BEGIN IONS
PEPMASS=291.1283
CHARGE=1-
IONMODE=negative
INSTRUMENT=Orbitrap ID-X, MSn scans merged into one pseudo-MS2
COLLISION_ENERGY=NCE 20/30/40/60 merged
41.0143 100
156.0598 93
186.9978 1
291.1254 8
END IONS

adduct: [M-H]-
formula: C14H20N4OS
smiles: Cc1cc(C)c(CNc2nc(C(C)(C)C)ns2)c(=O)[nH]1
